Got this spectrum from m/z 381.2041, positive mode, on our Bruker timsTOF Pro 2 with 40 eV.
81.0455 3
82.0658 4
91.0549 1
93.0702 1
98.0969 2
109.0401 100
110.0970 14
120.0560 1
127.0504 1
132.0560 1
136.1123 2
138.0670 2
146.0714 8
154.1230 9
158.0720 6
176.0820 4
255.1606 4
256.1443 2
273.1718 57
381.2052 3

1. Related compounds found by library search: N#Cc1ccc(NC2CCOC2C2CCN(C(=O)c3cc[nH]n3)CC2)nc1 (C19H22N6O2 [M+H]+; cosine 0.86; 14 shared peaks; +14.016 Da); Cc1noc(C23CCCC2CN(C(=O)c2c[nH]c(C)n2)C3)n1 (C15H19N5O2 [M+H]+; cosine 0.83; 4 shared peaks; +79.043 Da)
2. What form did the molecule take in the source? [M+H]+
3. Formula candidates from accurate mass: C20H24N6O2 (+2.0 ppm), C16H29FN2O7 (+2.5 ppm), C17H28ClF3N4 (+3.6 ppm), C14H29FN6O3S (-9.9 ppm); 62 CHNOPSFCl formulas within 10 ppm
4. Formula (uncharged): C20H24N6O2
5. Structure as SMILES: Cc1nc(C(=O)N2CCC(C3OCCC3Nc3ccc(C#N)cn3)CC2)c[nH]1
